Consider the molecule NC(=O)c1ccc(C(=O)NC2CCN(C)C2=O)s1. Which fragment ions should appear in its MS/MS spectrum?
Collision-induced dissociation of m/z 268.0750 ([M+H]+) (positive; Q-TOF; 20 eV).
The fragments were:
+++ > 30 % | 153.9965 250.0655
++ 5–30 % | 98.0605 222.0704 268.0762
+ ≤ 5 % | 110.9902 153.0119
